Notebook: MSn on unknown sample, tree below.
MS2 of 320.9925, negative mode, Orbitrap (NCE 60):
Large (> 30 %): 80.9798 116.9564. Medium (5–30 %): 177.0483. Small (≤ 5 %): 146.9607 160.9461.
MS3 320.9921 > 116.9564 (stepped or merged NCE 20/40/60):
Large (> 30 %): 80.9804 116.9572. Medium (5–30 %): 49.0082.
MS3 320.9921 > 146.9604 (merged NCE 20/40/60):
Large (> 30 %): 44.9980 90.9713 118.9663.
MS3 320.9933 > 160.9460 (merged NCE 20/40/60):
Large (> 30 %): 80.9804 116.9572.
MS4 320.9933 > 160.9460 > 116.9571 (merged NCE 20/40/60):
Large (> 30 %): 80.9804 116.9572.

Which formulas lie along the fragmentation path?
C14H10ClN2OS2- -(C10H8N2OS)-> C4H2ClS-
{"adduct": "[M-H]-", "formula": "C14H11ClN2OS2", "smiles": "O=C(Nc1nc2c(CC)cccc2s1)c1ccc(Cl)s1"}
